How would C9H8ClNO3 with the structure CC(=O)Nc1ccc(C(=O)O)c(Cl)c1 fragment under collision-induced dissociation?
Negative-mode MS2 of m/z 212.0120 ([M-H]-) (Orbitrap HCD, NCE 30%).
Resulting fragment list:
mass/charge;Relative;Ion
126.012;77;C6H5ClN-
132.046;34;C8H6NO-
168.023;100;C8H7ClNO-
212.012;19;C9H7ClNO3-
